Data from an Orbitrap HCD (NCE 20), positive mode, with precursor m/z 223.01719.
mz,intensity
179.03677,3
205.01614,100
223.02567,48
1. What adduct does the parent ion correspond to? [M+H-H2O]+
2. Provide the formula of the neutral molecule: C9H8N2O4S
